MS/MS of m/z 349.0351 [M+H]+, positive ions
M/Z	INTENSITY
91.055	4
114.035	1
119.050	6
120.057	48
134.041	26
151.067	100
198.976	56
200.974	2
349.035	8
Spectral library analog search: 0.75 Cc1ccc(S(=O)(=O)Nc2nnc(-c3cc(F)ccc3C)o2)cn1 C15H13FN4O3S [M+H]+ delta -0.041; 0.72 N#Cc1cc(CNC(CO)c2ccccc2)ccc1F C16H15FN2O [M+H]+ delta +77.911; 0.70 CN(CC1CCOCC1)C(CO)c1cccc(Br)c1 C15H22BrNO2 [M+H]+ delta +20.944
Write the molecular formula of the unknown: C16H14BrFN2O
Molecular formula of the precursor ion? C16H15BrFN2O+
Molecular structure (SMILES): N#Cc1cc(CNC(CO)c2cccc(Br)c2)ccc1F
Instrument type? Bruker timsTOF Pro 2
CE: 20 eV
Collision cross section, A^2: 177.9
